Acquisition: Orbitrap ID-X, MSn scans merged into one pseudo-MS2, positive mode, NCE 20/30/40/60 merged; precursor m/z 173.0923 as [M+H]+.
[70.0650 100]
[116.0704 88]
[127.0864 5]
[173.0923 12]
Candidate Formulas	C7H12N2O3 (+1.3 ppm)
Formula	C7H12N2O3
Diagnostic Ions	70.0650 = pyrrolinium (proline/pyrrolidine immonium)
Class	Amino acids, peptides, and analogues
Np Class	Amino acids and Peptides / Small peptides / Dipeptides
Smiles	NCC(=O)N1CCCC1C(=O)O
Name	Glycyl-L-proline
Reported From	Homo sapiens
